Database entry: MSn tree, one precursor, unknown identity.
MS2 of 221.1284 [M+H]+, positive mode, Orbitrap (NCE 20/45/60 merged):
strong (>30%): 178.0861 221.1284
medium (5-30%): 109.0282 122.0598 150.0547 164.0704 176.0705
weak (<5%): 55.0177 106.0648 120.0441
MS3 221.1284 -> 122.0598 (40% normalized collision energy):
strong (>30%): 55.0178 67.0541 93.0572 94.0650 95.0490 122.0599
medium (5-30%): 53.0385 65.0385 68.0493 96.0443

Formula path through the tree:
C12H17N2O2+ -(C5H9NO)-> C7H8NO+
FORMULA	C12H16N2O2
CLASS	Diazinanes / Piperazines
NAME	Eltoprazine
SMILES	C1CNCCN1c1cccc2c1OCCO2
